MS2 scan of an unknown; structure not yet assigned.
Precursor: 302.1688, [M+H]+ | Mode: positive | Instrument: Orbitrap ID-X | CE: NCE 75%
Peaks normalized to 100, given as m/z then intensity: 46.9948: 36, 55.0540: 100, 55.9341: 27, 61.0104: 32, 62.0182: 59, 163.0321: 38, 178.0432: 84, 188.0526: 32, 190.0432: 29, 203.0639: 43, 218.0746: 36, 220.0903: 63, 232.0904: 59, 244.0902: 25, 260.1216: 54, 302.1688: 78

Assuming [M+H]+, subtracting the adduct gives 302.1688 - 1.0073 = 301.1615 Da for the neutral.
Considering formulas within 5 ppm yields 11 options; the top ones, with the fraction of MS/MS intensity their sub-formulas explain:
C11H22F3N3O3 +0.7 ppm, 78%
C17H23N3S +0.8 ppm, 96%
C9H19N9O3 +1.5 ppm, 78%
C16H25ClFNO +2.2 ppm, 74%
C7H21F2N9S +2.2 ppm, 92%
Formula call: C17H23N3S | +0.8 ppm | RDBE 8
Consistent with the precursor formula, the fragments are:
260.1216 C14H18N3S+, loss of C3H6
232.0904 C12H14N3S+, loss of C5H10
220.0903 C11H14N3S+, loss of C6H10
218.0746 C11H12N3S+, loss of C6H12
203.0639 C11H11N2S+, loss of C6H13N
188.0526 C11H10NS+, loss of C6H14N2
178.0432 C8H8N3S+, loss of C9H16
163.0321 C8H7N2S+, loss of C9H17N
55.0540 C4H7+, loss of C13H17N3S
Fragment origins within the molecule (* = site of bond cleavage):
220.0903 *N(*)c1ncnc2sc3c(c12)CCC(C)C3
218.0746 *N(*)c1ncnc2sc3c(c12)CCC(C)C3
203.0639 *c1ncnc2sc3c(c12)CCC(C)C3
Conclusion: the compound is CC1CCc2c(sc3ncnc(N4CCCCCC4)c23)C1, formula C17H23N3S.
